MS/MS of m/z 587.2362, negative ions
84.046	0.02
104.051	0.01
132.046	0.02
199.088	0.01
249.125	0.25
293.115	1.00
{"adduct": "[2M-H]-", "formula": "C14H18N2O5", "smiles": "COC1COCC1NC(=O)NCc1ccc(C(=O)O)cc1", "instrument": "Bruker timsTOF Pro 2", "collision_energy": "40 eV", "ccs": "237.3"}
